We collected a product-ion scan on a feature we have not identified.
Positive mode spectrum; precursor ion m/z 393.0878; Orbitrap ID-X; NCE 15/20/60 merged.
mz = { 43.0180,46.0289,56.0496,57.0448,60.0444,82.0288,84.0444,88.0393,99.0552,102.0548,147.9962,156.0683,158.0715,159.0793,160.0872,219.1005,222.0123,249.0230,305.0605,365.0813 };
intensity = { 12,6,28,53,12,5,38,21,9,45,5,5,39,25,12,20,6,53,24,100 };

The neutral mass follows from [M+H]+ as 393.0878 - 1.0073 = 392.0805 Da.
102 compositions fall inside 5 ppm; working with C16H14ClFN6O3 (+1.4 ppm; RDBE 12).
Main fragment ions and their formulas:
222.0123 C11H6ClFNO+, loss of C5H9N5O2
147.9962 C5H4ClFNO+, loss of C11H11N5O2
102.0548 C4H8NO2+, loss of C12H7ClFN5O
88.0393 C3H6NO2+, loss of C13H9ClFN5O
84.0444 C4H6NO+, loss of C12H9ClFN5O2
82.0288 C4H4NO+, loss of C12H11ClFN5O2
60.0444 C2H6NO+, loss of C14H9ClFN5O2
56.0496 C3H6N+, loss of C13H9ClFN5O3
43.0180 C2H3O+, loss of C14H12ClFN6O2
Interpreted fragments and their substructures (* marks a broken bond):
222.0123 *c1ccc(Oc2ncc(Cl)cc2F)cc1
147.9962 *Oc1ncc(Cl)cc1F
102.0548 *CC(N)CC(=O)O
88.0393 *C(N)CC(=O)O
Identified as c1cc(-c2nnn(CC(N)CC(=O)O)n2)ccc1Oc1ncc(Cl)cc1F (molecular formula C16H14ClFN6O3).
